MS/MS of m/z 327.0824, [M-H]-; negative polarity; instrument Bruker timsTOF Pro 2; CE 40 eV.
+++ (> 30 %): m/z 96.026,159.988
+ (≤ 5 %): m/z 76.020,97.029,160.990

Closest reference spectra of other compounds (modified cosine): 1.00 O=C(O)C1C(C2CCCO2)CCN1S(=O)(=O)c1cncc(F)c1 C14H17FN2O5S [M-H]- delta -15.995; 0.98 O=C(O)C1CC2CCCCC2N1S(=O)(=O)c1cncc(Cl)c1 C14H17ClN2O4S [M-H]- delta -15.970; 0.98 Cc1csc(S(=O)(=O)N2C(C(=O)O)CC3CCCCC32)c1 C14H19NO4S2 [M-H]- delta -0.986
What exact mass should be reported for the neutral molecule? 328.0893
Formula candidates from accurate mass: C8H16F4N2O7 (+1.0 ppm), C14H17FN2O4S (+1.1 ppm), C10H16N8OS2 (+2.5 ppm), C8H18FN6O3PS (+4.3 ppm), C13H20Cl2F2N2O (-7.3 ppm); 77 CHNOPSFCl formulas within 10 ppm
Suggest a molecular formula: C14H17FN2O4S
Substructure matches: carboxylic acid, sulfonamide, pyridine, pyrrolidine, aryl fluoride
Structure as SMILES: c1ncc(S(=O)(=O)N2C(C(=O)O)CC3CCCCC32)cc1F
